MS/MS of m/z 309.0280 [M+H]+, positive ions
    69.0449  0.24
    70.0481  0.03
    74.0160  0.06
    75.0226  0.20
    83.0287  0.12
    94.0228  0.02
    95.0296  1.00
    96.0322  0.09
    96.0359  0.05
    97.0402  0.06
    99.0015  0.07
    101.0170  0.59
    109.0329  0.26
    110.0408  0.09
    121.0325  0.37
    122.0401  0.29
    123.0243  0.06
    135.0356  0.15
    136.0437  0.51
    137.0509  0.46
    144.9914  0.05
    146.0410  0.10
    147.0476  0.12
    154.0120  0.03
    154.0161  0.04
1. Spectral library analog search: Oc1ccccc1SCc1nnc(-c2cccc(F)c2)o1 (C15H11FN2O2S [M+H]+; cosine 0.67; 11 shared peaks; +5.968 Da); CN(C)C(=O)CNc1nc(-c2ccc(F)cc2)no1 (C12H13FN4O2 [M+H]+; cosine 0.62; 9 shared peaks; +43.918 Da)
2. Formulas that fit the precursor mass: C12H9FN4OS2 (+1.8 ppm), C17H6F2N2S (-4.1 ppm), C11H6ClFN6O2 (-5.7 ppm); 85 CHNOPSFCl formulas within 10 ppm
3. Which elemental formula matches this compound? C12H9FN4OS2
4. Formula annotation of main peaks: 137.0509 C7H6FN2+; 136.0437 C7H5FN2+; 101.0170 C3H5N2S+; 95.0296 C6H4F+; 75.0226 C6H3+
5. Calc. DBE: 10
6. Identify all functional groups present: thioether, benzene ring, aryl fluoride
7. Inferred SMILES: Cc1nnc(SCc2nc(-c3ccc(F)cc3)no2)s1
8. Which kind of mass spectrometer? Bruker timsTOF Pro 2
9. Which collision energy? 60 eV
10. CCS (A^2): 165.8
